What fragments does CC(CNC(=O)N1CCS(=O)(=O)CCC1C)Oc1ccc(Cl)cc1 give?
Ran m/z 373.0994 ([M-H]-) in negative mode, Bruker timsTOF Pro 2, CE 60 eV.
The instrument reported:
(63.963 14) O2S-
(90.986 5) C2H3O2S-
(91.020 3) C6H3O-
(126.995 100) C6H4ClO-
Collision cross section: 188.0
